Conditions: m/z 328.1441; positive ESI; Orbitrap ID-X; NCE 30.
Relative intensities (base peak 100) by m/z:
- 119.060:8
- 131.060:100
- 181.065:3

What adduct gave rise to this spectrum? [M+H]+. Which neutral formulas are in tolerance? C21H17N3O (-1.0 ppm), C11H23FN3O5P (+2.7 ppm), C14H14FN9 (+3.7 ppm), C11H26N3O4PS (-4.1 ppm), C18H18FN3O2 (-4.5 ppm); 22 CHNOPSFCl formulas within 5 ppm. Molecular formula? C21H17N3O. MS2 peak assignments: 181.065 C13H9O+; 131.060 C8H7N2+; 119.060 C7H7N2+. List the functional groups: amide; benzene ring; pyridine; pyrazole. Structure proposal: O=C(NCc1cnn2ccccc12)c1ccc(-c2ccccc2)cc1.
